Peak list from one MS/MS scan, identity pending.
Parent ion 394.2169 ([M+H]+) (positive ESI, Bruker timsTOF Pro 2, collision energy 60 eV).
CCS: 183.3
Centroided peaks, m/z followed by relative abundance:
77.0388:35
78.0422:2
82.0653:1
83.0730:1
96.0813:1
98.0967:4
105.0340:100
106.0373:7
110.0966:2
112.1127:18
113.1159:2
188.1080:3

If [M+H]+ is correct, the neutral compound is 394.2169 - 1.0073 = 393.2096 Da.
With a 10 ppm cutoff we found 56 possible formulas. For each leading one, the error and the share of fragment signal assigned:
C15H26F3N7O2 -1.0 ppm, 99%
C16H30F2N5O2P -2.3 ppm, 99%
C20H31N3O3S +2.6 ppm, 99%
C13H28FN9O2S +6.5 ppm, 99%
Product-ion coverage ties C20H31N3O3S with C15H26F3N7O2; formula assigned as C20H31N3O3S (+2.6 ppm, RDBE 7).
Fragment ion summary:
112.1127 C7H14N+, loss of C13H18N2O3S
105.0340 C7H5O+, loss of C13H27N3O2S; benzoyl
98.0967 C6H12N+, loss of C14H20N2O3S
77.0388 C6H5+, loss of C14H27N3O3S; phenyl
Which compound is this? 1-benzoyl-N-methyl-N-[(1-methylpiperidin-4-yl)methyl]piperidine-3-sulfonamide, C20H31N3O3S, SMILES CN1CCC(CN(C)S(=O)(=O)C2CCCN(C(=O)c3ccccc3)C2)CC1.
